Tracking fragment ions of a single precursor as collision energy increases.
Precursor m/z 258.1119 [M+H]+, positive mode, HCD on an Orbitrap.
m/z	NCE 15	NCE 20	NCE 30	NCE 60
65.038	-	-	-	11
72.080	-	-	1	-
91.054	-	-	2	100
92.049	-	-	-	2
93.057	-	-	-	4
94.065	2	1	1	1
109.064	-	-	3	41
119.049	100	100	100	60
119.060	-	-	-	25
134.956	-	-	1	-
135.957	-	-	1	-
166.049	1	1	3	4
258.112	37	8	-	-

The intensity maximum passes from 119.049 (C8H7O+) at low energy to 91.054 (C7H7+) at high energy.
fragments	119.049 C8H7O+; 91.054 C7H7+; 65.038 C5H5+
formula	C15H15NO3
smiles	O=C(O)Cc1ccc(C(=O)c2ccc(C)cc2)n1C
name	tolmetin
